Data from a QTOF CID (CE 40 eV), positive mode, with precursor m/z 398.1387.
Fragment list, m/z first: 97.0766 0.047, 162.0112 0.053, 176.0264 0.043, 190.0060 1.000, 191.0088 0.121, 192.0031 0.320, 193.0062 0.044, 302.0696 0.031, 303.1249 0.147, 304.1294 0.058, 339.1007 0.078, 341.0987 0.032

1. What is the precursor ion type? [M+H]+
2. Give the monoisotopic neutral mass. 397.1306
3. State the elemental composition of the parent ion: C20H21ClN5O2+
4. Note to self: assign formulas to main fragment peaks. 339.1007 C18H16ClN4O+, 303.1249 C18H15N4O+, 302.0696 C15H13ClN3O2+, 190.0060 C10H5ClNO+, 162.0112 C9H5ClN+, 97.0766 C5H9N2+
5. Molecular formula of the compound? C20H20ClN5O2
6. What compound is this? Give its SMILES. Cc1c(C2C(NC(=O)c3c(Cl)ccc4ccncc34)CC(=O)N2C)cnn1C
